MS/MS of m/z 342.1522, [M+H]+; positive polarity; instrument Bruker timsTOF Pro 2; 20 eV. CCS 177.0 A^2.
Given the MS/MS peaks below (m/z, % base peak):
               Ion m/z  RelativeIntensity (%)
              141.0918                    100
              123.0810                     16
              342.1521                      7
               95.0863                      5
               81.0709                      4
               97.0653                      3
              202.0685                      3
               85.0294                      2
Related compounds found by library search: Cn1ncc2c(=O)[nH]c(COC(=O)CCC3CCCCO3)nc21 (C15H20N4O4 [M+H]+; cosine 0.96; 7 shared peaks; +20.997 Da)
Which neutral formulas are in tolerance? C14H22F3NO5 (-0.2 ppm), C18H17F2N5 (-0.8 ppm), C17H21F2NO4 (+3.1 ppm), C12H22ClF2N5O2 (+5.6 ppm), C11H20N9O2P (-8.3 ppm); 49 CHNOPSFCl formulas within 10 ppm
Write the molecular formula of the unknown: C17H21F2NO4
What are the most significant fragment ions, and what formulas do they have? 141.0918 C8H13O2+; 95.0863 C7H11+; 81.0709 C6H9+
Neutral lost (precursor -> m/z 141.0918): C9H9F2NO2
Translate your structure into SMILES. CC(NC(=O)CCC1CCCCO1)(C(=O)O)c1cc(F)ccc1F
What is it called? 2-(2,5-difluorophenyl)-2-[3-(oxan-2-yl)propanamido]propanoic acid
